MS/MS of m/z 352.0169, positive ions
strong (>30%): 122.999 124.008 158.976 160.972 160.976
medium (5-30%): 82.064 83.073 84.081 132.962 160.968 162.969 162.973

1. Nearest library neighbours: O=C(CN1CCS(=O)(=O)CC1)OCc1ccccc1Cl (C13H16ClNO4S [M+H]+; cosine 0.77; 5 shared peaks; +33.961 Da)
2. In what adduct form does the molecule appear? [M+H]+
3. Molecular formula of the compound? C13H15Cl2NO4S
4. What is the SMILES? Cc1cc(Cl)c(Cl)cc1S(=O)(=O)N1CCC(C(=O)O)CC1
5. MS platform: Bruker timsTOF Pro 2
6. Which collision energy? 60 eV
7. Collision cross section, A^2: 170.4
